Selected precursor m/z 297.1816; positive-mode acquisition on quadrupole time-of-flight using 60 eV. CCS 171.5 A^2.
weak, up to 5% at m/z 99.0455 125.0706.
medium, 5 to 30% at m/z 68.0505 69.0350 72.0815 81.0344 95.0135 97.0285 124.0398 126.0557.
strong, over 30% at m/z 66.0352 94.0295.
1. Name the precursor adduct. [M+H]+
2. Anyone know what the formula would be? C15H24N2O4
3. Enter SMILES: COC(=O)C1(CNC(=O)C2(C(=O)N(C)C(C)C)CC2)CC1
